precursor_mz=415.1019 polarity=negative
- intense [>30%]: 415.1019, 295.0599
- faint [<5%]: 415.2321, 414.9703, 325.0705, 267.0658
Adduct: [M-H]-
Neutral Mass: 416.1107
Formula: C21H20O9
Fragments: 295.0599 C17H11O5-
Class: Isoflavonoid C-glycosides
Np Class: Shikimates and Phenylpropanoids / Isoflavonoids
Smiles: O=c1c(-c2ccc(O)cc2)coc2c(C3OC(CO)C(O)C(O)C3O)c(O)ccc12
Name: Puerarin
Main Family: Fabaceae
Instrument: Orbitrap ID-X
Collision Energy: NCE 20
